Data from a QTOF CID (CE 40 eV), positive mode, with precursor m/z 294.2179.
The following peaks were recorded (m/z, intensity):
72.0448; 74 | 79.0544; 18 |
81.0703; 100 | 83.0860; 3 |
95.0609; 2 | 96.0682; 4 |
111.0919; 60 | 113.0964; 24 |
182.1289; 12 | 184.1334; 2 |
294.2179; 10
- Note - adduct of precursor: [M+H]+
- Which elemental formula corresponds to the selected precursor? C16H28N3O2+
- Which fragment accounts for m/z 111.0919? C6H11N2+
- Single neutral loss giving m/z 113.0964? C9H15N3O
- Molecular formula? C16H27N3O2
- Rings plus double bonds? 5
- Chemical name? N-[1-(methoxymethyl)cyclopentyl]-3-[2-(propan-2-yl)-1H-imidazol-1-yl]propanamide
- Deduced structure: COCC1(NC(=O)CCn2ccnc2C(C)C)CCCC1
